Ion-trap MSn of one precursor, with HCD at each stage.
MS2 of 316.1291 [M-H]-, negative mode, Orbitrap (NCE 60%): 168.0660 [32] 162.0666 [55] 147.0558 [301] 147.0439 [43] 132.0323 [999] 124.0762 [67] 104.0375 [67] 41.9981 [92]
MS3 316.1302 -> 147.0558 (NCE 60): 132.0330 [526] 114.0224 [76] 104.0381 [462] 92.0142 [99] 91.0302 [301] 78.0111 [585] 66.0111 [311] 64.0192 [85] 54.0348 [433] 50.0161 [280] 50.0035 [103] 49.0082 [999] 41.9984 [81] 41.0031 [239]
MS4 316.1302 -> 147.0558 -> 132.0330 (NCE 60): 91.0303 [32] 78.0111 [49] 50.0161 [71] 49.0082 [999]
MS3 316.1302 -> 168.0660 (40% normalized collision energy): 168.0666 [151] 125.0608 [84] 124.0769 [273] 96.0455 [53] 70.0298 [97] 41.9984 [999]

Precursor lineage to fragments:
C16H18N3O4- -(C8H11NO3)-> C8H7N2O- -(CH3)-> C7H4N2O-
C16H18N3O4- -(C8H8N2O)-> C8H10NO3-
Formula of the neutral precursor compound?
C16H19N3O4
Assigned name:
4-[3-(furan-2-yl)-1-methyl-1H-pyrazole-4-amido]cyclohexane-1-carboxylic acid
SMILES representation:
Cn1cc(C(=O)NC2CCC(C(=O)O)CC2)c(-c2ccco2)n1
